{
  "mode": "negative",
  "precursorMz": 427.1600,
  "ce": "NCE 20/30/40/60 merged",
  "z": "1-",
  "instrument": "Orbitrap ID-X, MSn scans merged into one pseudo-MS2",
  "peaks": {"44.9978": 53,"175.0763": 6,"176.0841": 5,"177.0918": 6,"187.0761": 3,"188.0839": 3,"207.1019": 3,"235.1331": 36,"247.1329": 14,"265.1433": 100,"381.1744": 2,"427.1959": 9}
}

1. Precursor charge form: [M+HCOO]-
2. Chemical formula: C19H26O8
3. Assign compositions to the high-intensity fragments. 265.1433 C15H21O4-; 235.1331 C14H19O3-; 44.9978 CHO2-
4. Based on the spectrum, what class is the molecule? Lipids and lipid-like molecules > Prenol lipids > Sesquiterpenoids
5. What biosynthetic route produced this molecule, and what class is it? Terpenoids; Sesquiterpenoids; Trichothecane sesquiterpenoids
6. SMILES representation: CC(=O)OCC12CC(OC(C)=O)C(C)=CC1OC1C(O)C(O)C2(C)C12CO2
